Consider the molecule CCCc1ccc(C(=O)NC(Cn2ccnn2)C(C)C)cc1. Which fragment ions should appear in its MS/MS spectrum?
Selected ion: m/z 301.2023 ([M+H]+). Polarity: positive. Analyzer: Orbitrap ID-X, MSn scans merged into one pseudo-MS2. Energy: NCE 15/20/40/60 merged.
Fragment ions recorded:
msms <- data.frame(mz = c(232.1695, 147.0804, 146.0964, 137.0960, 117.0698, 91.0541, 90.0464, 77.0385, 65.0385, 41.0386),
  intensity = c(1.00, 0.71, 0.02, 0.05, 0.03, 0.40, 0.03, 0.02, 0.08, 0.02),
  annotation = c("C15H22NO+", "C10H11O+", "C10H12N+", NA, "C9H9+", "C7H7+", "C7H6+", "C6H5+", "C5H5+", "C3H5+"))
